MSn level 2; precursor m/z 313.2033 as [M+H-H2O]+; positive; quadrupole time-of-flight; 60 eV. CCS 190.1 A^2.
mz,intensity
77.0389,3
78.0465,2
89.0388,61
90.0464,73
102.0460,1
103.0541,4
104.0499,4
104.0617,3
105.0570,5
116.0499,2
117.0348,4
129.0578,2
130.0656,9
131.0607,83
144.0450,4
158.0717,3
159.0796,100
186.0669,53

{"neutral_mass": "330.2056", "precursor_ion": "C18H25N4O+", "formula": "C18H26N4O2", "smiles": "CC1CCCCN1Cc1ccccc1CNC(=O)C1CNC(=O)N1"}
